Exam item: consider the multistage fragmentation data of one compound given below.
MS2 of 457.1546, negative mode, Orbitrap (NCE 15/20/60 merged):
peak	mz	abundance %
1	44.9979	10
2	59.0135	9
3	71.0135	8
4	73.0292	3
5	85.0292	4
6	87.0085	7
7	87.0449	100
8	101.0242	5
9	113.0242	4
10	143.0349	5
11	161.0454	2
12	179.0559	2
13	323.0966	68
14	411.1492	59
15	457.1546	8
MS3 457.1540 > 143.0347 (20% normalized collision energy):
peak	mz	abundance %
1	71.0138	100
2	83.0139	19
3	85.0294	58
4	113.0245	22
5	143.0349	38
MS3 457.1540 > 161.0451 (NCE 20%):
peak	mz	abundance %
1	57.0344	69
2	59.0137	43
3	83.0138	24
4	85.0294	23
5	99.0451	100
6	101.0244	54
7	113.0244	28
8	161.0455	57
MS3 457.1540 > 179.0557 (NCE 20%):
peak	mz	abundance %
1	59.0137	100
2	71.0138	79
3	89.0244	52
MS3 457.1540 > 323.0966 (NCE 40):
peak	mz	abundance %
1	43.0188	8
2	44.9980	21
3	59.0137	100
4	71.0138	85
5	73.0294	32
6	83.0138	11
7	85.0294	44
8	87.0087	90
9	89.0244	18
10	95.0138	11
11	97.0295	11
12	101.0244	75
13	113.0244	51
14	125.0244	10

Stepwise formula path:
C17H29O14- -(C11H22O10)-> C6H7O4-
C17H29O14- -(C11H20O9)-> C6H9O5-
C17H29O14- -(C11H18O8)-> C6H11O6-
C17H29O14- -(C5H10O4)-> C12H19O10-
Adduct: [M+HCOO]-
Formula: C16H28O12
Smiles: OCC1OC(OC2OC(CO)C(O)C(OC(=O)C(C)C)C2O)C(O)C(O)C1O
